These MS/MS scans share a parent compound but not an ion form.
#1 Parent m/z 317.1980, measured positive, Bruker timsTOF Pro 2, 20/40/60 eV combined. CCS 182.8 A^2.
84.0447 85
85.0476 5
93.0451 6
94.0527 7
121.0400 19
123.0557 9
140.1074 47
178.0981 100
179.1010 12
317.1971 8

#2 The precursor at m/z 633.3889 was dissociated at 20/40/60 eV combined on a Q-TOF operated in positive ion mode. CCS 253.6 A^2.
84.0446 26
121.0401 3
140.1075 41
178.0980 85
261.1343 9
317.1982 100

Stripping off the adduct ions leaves 316.1907 from 317.1980 as [M+H]+; 316.1908 from 633.3889 as [2M+H]+.
Give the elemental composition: C17H24N4O2. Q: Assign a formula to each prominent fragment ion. from the [M+H]+ precursor, 178.0981 C9H12N3O+, 140.1074 C8H14NO+, 123.0557 C6H7N2O+, 121.0400 C6H5N2O+, 84.0447 C4H6NO+. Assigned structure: N1(C(C)(C)C)CC(Nc2ccc(C(=O)NCC=C)cn2)CC1=O.
